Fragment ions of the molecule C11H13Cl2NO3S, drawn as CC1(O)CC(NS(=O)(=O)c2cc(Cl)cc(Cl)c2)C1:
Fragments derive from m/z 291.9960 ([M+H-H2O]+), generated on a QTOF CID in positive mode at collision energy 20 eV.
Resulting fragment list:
strong (>30%): 83.074 [C5H9N+] 144.961 [C6H3Cl2+] 172.968 208.924 [C6H3Cl2O2S+] 291.997 [C11H12Cl2NO2S+]
medium (5-30%): 162.971
weak (<5%): 82.067 [C5H8N+]
Collision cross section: 161.6
